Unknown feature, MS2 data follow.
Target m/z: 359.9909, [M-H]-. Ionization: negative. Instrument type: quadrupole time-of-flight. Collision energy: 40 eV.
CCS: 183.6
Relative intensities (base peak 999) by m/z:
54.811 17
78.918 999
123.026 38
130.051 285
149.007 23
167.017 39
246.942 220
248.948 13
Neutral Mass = 360.9983
Precursor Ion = C13H15BrNO4S-
Formula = C13H16BrNO4S
Groups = carboxylic acid, amide, morpholine, thiophene, aryl bromide
Smiles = O=C(O)C1COCCN1C(=O)CCCc1ccc(Br)s1
